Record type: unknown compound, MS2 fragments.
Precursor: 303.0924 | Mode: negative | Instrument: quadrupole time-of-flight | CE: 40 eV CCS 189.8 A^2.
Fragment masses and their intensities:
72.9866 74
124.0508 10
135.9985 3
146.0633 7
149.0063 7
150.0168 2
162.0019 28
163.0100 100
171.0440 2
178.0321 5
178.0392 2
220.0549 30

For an [M-H]- ion, the uncharged species has mass 303.0924 + 1.0073 = 304.0997 Da.
formula_candidates=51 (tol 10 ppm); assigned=C14H16N4O2S; error=+0.9 ppm; rdbe=9
Fragment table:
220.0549 C10H10N3OS-, loss of C4H5NO
163.0100 C6H3N4S-, loss of C8H12O2
Observed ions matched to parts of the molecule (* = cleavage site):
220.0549 *Nc1nnc(Cc2cccc(OC)c2)s1
Structure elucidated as C=CCNC(=O)Nc1nnc(Cc2cccc(OC)c2)s1; its formula is C14H16N4O2S.
